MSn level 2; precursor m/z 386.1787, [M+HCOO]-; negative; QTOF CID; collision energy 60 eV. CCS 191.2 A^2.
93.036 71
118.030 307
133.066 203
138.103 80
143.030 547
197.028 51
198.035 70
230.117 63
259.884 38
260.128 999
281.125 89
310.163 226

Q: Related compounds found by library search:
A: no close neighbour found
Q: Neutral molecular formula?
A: C18H25F2NO3
Q: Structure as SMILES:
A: C(C)C(NC(=O)C(C)C1CCOCC1)c1ccc(OC(F)F)cc1
